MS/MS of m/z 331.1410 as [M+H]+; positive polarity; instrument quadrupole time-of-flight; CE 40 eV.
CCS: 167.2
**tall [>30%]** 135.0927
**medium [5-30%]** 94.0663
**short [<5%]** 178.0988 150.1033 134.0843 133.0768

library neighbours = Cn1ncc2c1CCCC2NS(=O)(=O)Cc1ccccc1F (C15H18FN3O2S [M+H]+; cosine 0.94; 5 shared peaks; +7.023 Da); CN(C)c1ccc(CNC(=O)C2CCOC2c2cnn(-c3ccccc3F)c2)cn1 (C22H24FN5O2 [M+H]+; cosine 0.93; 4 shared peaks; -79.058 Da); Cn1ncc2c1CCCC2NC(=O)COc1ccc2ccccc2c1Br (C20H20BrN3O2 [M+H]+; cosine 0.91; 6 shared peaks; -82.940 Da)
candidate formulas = C16H18N4O4 (+2.8 ppm), C11H24F2N4OS2 (-6.8 ppm), C16H21ClF2N2O (+8.1 ppm), C10H23ClN4O6 (+9.4 ppm); 56 CHNOPSFCl formulas within 10 ppm
formula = C16H18N4O4
precursor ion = C16H19N4O4+
smiles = Cn1ncc2c1CCCC2NC(=O)COc1cccc([N+](=O)[O-])c1
